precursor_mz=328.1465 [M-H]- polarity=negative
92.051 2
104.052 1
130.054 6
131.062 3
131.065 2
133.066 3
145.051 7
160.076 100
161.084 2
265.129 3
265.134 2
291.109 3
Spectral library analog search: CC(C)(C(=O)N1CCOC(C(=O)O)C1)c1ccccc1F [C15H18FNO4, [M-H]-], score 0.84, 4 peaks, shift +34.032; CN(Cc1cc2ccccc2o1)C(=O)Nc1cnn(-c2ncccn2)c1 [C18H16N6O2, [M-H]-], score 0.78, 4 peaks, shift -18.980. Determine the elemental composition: C18H20FN3O2. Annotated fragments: 160.076 C10H10NO-; 145.051 C9H7NO-. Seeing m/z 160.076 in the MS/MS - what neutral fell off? C8H9FN2O. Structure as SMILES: CC(C)(C(=O)NCc1cccc(NC(N)=O)c1)c1ccccc1F. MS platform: Bruker timsTOF Pro 2. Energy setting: 40 eV. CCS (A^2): 178.1.
